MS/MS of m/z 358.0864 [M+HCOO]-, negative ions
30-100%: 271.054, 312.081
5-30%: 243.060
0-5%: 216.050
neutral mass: 313.0885
formula: C16H15N3O2S
fragments: 312.081 C16H14N3O2S-; 271.054 C14H11N2O2S-; 243.060 C13H11N2OS-
neutral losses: CH2O2 (formic acid from the adduct) to 312.081
groups: amide, alcohol, nitrile, benzene ring, thiazole
smiles: Cc1nc(-c2ccc(C(=O)N3CC(O)(CC#N)C3)cc2)cs1
instrument: Bruker timsTOF Pro 2
collision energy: 20 eV
ccs: 194.5
